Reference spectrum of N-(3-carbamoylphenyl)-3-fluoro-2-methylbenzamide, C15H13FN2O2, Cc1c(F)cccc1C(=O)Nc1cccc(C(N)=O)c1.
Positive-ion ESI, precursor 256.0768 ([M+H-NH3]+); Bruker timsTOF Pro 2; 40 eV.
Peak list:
137.040 999
109.045 691
83.029 46
